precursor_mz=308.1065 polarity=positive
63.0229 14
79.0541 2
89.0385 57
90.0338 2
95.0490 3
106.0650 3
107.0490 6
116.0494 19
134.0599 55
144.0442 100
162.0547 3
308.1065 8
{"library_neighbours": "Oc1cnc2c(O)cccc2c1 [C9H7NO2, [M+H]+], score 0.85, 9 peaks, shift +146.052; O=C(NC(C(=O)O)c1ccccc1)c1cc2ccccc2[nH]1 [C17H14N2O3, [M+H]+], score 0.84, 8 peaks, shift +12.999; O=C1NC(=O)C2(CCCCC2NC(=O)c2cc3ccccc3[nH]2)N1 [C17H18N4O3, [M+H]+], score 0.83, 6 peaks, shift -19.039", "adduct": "[M+H]+", "formula": "C14H17N3O3S", "fragments": "144.0442 C9H6NO+, 116.0494 C8H6N+", "smiles": "CS(=O)(=O)N1CCN(C(=O)c2cccc3cc[nH]c23)CC1", "instrument": "Orbitrap ID-X, MSn scans merged into one pseudo-MS2", "collision_energy": "merged NCE 15/20/40/60"}
